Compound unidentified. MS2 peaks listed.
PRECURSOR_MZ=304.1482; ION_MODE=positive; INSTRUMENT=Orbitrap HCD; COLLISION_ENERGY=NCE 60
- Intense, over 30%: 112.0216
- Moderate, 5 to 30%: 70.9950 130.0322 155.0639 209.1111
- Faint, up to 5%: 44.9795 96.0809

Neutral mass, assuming [M+H]+: 304.1482 - 1.0073 = 303.1409 Da.
Formula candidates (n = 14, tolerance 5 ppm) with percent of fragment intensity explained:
C16H21N3OS +1.3 ppm, 100%
C13H22FN3O2S -2.5 ppm, 100%
C14H26NO2PS -4.2 ppm, 88%
Equal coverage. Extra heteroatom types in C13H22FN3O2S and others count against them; C16H21N3OS stands (+1.3 ppm, RDBE 8).
So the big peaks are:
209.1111 C11H17N2S+, loss of C5H5NO
155.0639 C7H11N2S+, loss of C9H11NO
112.0216 C5H6NS+, loss of C11H16N2O
Cleaved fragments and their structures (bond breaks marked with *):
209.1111 *CC1CCCN(Cc2csc(C)n2)C1
112.0216 *Cc1csc(C)n1
This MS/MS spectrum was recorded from Cc1nc(CN2CCCC(COc3ccncc3)C2)cs1, which has the formula C16H21N3OS.
